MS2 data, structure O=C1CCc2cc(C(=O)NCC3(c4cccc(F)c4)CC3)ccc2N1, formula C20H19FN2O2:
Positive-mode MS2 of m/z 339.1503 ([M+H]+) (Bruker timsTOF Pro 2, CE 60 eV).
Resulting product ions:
91.0544;41.5 [C7H7+] 101.0393;10.3 104.0499;26.7 [C7H6N+] 109.0452;61.1 [C7H6F+] 117.0576;31.8 [C8H7N+]
118.0656;100.0 [C8H8N+] 146.0607;43.0 174.0561;51.0 [C10H8NO2+]
CCS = 185.2
